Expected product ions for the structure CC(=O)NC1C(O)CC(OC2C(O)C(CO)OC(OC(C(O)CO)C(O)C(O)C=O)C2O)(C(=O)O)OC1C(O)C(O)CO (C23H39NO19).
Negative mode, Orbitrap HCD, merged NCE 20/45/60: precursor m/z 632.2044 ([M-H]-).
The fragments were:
- Major: 290.088, 87.008
- Moderate: 168.065, 142.050, 126.055, 113.024, 83.013, 59.013
